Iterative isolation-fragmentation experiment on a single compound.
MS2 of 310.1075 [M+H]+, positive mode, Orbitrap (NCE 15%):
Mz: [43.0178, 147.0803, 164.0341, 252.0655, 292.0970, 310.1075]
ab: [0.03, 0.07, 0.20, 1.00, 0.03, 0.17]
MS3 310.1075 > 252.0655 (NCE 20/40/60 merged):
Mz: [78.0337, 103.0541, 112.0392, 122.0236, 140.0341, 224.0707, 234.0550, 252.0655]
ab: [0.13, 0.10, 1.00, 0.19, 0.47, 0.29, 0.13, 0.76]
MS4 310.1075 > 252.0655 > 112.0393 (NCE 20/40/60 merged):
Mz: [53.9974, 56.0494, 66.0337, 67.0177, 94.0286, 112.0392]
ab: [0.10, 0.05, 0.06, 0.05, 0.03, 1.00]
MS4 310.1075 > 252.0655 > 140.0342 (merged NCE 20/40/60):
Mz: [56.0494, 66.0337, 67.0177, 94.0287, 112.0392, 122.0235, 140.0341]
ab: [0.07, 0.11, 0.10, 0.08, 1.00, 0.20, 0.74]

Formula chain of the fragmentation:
C18H16NO4+ -(C3H6O)-> C15H10NO3+
Formula:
C18H15NO4
What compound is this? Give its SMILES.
CC(=O)CC(c1ccccc1)c1c(O)c2ncccc2oc1=O
